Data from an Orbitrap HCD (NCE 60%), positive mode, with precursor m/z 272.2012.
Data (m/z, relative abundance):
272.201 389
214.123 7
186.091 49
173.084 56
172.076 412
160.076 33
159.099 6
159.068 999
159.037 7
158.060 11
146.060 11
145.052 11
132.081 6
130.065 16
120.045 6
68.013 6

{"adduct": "[M+H]+", "formula": "C18H25NO", "smiles": "CCCCCCCCCc1cc(=O)c2ccccc2[nH]1", "name": "2-Nonylquinolin-4(1h)-One"}
